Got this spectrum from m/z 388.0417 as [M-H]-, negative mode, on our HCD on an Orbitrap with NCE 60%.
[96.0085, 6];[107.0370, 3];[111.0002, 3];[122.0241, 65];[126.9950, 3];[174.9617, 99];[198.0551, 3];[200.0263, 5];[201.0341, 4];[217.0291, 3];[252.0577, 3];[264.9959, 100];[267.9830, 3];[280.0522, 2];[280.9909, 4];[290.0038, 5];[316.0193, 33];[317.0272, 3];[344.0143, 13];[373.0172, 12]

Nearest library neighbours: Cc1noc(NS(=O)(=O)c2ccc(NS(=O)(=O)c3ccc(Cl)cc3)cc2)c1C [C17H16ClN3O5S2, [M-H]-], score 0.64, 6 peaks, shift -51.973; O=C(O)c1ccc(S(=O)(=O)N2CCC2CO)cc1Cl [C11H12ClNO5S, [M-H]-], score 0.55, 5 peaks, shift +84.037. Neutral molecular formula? C19H16ClNO4S. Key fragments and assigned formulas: 373.0172 C18H12ClNO4S-, 344.0143 C17H11ClNO3S-, 174.9617 C6H4ClO2S-, 111.0002 C6H4Cl-, 107.0370 C6H5NO-. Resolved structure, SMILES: COc1ccc(Oc2ccc(NS(=O)(=O)c3ccc(Cl)cc3)cc2)cc1.
